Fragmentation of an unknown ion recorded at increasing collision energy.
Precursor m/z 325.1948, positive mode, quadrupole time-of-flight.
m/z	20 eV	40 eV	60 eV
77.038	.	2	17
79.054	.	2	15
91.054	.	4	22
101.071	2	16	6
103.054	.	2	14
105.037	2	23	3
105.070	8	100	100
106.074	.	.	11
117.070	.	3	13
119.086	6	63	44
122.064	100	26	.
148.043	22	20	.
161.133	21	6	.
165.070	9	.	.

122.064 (C4H12NOS+) dominates at low energy and 105.070 (C8H9+) at high energy.
So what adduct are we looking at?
[M+H]+
Empirical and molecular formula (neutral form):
C17H28N2O2S
Q: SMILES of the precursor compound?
Cc1cccc(C(NC(=O)NC(C)CS(C)=O)C(C)(C)C)c1
